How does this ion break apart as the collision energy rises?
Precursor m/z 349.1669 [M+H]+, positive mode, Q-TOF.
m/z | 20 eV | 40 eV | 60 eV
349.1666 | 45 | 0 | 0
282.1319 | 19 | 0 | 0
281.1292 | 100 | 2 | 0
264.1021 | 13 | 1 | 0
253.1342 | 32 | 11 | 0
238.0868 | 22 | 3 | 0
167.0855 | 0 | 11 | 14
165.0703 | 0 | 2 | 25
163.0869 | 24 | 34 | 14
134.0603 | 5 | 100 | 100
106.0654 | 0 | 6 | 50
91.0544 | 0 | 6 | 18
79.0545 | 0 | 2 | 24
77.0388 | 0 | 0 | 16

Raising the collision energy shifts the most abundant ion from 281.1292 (C17H17N2O2+) to 134.0603 (C8H8NO+).
Q: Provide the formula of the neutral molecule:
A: C20H20N4O2
Q: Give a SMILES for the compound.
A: CN(Cc1cccc(C(N)=O)c1)C(=O)C(c1ccccc1)n1cccn1
